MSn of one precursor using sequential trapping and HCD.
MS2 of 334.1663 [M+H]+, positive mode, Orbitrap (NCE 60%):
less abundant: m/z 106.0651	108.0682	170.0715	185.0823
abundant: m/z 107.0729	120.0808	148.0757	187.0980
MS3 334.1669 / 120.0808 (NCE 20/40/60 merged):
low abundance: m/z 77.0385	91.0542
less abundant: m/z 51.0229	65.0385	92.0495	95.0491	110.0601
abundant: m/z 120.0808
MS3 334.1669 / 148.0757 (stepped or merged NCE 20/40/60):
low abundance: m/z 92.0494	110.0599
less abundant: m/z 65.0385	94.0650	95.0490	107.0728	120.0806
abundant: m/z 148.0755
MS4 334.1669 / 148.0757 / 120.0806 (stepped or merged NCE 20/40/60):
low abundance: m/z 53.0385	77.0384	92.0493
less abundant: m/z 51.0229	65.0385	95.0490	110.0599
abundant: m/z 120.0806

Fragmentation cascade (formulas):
C19H20N5O+, minus C11H10N4O gives C8H10N+
C19H20N5O+, minus C10H10N4 gives C9H10NO+, minus CO gives C8H10N+
{"formula": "C19H19N5O", "smiles": "Cc1cncc(CCC(=O)Nc2ccc(Nc3ncccn3)cc2)c1"}
